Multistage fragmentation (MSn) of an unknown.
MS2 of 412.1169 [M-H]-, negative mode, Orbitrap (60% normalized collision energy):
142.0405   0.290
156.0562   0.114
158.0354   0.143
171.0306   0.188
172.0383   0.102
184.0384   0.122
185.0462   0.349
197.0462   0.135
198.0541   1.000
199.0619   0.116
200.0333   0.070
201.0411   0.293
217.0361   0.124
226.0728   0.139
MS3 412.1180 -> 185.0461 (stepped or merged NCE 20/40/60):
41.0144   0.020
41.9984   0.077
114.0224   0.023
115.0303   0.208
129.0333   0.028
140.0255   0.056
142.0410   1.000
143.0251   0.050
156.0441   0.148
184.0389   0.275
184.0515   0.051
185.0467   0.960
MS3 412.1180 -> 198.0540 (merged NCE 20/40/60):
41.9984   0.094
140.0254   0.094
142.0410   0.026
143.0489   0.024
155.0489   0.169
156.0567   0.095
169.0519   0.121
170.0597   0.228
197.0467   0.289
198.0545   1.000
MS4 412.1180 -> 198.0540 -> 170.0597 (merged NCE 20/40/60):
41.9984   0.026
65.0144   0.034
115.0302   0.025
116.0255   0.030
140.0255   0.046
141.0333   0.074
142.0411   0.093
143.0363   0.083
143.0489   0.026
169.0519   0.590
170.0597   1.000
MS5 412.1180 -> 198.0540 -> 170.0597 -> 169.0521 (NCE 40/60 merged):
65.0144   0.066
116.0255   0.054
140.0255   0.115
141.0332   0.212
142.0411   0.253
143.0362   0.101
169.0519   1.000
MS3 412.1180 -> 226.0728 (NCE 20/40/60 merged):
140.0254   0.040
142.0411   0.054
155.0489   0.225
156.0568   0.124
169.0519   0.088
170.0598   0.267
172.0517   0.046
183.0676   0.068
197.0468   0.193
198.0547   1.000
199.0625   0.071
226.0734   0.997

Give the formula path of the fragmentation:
C20H19ClN5O3- -(C11H14ClNO2)-> C9H5N4O-
C20H19ClN5O3- -(C9H11ClO2)-> C11H8N5O-
1. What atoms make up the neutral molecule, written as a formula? C20H20ClN5O3
2. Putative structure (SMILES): CC(c1ccccc1Cl)N1CCN(c2cc3nc[nH]c(=O)c3cc2[N+](=O)[O-])CC1
